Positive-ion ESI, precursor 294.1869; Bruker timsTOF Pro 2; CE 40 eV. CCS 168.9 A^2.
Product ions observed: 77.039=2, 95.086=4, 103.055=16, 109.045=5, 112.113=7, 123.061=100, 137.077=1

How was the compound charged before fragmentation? [M+H]+
Candidate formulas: C17H24FNO2 (+1.8 ppm), C20H23NO (+5.7 ppm), C17H27NOS (-5.8 ppm), C10H21F2N7O (+7.0 ppm); 10 CHNOPSFCl formulas within 10 ppm
Give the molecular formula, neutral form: C17H24FNO2
Fragment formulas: 123.061 C8H8F+, 112.113 C7H14N+, 109.045 C7H6F+
Characteristic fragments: 109.045 = fluorobenzyl
Inferred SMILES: CC1CC(CNC(=O)CC(C)c2ccc(F)cc2)C(C)O1
